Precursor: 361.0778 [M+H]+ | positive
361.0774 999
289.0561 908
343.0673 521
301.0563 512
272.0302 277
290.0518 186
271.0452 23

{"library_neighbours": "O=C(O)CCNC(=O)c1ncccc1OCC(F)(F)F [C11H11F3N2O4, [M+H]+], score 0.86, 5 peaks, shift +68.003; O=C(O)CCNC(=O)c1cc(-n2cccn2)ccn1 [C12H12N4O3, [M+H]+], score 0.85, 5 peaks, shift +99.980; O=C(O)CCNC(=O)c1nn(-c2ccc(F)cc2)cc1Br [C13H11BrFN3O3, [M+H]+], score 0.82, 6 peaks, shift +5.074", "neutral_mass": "360.0692", "formula": "C16H13FN4O3S", "fragments": "343.0673 C16H12FN4O2S+, 301.0563 C14H10FN4OS+, 289.0561 C13H10FN4OS+, 272.0302 C13H7FN3OS+", "rdbe": "12", "smiles": "n1c(C(=O)NCCC(=O)O)nn(-c2ccc(F)cc2)c1-c1cccs1", "instrument": "Bruker timsTOF Pro 2", "collision_energy": "20 eV", "ccs": "185.4"}
